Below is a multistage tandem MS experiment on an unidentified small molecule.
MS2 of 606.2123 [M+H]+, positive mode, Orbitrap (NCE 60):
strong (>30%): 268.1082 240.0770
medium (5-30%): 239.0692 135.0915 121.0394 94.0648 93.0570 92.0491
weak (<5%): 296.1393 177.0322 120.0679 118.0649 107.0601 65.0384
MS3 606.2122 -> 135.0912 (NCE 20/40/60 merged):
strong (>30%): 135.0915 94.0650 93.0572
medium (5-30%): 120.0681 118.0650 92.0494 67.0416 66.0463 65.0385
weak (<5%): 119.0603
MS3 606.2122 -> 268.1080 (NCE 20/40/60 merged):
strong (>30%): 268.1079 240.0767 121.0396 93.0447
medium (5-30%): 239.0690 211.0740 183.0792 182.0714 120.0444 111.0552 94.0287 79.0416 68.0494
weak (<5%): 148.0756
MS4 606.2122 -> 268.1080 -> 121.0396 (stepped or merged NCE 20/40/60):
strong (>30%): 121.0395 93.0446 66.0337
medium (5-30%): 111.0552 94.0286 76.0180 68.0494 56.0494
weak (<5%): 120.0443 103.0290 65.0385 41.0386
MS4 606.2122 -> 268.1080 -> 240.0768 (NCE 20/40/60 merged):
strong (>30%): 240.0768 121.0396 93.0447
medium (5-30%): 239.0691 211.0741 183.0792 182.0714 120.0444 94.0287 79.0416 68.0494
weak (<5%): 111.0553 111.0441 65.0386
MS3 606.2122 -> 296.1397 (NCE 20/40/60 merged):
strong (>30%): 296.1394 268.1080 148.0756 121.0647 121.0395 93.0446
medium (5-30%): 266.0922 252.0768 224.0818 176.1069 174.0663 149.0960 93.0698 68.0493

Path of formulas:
C32H28F4N5O3+ -(C24H17F4N3O3)-> C8H11N2+
C32H28F4N5O3+ -(C17H14F4N2O)-> C15H14N3O2+ -(C2H4)-> C13H10N3O2+
C32H28F4N5O3+ -(C15H10F4N2O)-> C17H18N3O2+
Which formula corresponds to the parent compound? C32H27F4N5O3. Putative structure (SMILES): c1(CN(C(=O)Cc2ccc(F)c(C(F)(F)F)c2)C(C)c2nc3ncccc3c(=O)n2-c2ccc(OCC)cc2)cccnc1.
